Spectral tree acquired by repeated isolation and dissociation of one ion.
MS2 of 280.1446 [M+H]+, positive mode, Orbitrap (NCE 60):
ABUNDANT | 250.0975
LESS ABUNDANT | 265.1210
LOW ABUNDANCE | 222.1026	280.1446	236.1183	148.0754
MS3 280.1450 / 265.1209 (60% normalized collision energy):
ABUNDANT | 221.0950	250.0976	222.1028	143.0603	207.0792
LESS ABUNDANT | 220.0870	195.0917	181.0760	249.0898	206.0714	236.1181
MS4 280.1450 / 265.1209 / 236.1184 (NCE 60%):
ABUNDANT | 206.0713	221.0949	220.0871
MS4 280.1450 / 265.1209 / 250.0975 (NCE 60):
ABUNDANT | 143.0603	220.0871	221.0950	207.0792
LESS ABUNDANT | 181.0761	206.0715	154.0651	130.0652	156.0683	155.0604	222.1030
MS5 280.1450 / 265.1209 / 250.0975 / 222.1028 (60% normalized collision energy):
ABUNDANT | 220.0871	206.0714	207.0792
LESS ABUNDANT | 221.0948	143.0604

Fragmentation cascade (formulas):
C17H18N3O+, minus CH3 gives C16H15N3O+, minus CHO gives C15H14N3+
C17H18N3O+, minus CH3 gives C16H15N3O+, minus CH3 gives C15H12N3O+, minus CO gives C14H12N3+
1. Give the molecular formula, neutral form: C17H17N3O
2. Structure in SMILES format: c1(N(C)c2ccc(OC)cc2)nc(C)nc2ccccc12
3. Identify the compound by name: Verubulin
